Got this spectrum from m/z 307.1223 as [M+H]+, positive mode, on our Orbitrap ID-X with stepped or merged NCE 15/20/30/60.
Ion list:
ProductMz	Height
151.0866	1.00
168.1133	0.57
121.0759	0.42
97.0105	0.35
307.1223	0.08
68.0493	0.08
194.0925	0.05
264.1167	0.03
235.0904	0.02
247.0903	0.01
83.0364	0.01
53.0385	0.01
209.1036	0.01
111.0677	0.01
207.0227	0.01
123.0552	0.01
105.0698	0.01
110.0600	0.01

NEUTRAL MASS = 306.1150
PRECURSOR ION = C14H19N4O2S+
FRAGMENTS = 168.1133 C8H14N3O+; 151.0866 C8H11N2O+; 121.0759 C7H9N2+
FORMULA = C14H18N4O2S
RDBE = 8
GROUPS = urea, thiophene, pyrazole
SMILES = Cn1nc(CNC(=O)NCc2cccs2)c2c1CCOC2
